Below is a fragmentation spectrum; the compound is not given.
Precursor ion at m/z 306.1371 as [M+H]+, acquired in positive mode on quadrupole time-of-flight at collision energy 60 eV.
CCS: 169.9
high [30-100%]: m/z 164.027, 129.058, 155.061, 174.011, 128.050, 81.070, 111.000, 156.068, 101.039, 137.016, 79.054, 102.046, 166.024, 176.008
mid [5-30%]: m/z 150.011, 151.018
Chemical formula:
C16H20ClN3O
What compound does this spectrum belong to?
{1-[({[3-(4-chlorophenyl)-1H-pyrazol-4-yl]methyl}amino)methyl]cyclobutyl}methanol
Propose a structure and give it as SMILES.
OCC1(CNCc2c[nH]nc2-c2ccc(Cl)cc2)CCC1
